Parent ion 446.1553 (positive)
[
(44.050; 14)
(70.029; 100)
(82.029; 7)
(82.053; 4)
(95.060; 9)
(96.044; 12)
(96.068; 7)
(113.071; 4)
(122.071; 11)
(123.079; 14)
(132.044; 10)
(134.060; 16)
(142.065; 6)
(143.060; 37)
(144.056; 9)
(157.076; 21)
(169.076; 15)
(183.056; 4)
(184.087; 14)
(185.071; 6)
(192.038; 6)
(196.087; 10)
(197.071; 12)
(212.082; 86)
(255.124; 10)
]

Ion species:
[M+H]+
Monoisotopic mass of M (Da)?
445.1474
Formula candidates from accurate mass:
C20H18F3N7O2 (+1.4 ppm), C15H32N3O6PS2 (+2.3 ppm), C14H29ClN5O7P (-2.9 ppm); 110 CHNOPSFCl formulas within 5 ppm
Anyone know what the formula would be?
C20H18F3N7O2
Suggested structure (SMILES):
CNCc1cc(Oc2ccc3c(ccn3C(=O)Nc3cc(C(F)(F)F)n(C)n3)c2)ncn1
What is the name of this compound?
Acrizanib
MS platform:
Orbitrap ID-X
CE:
NCE 60
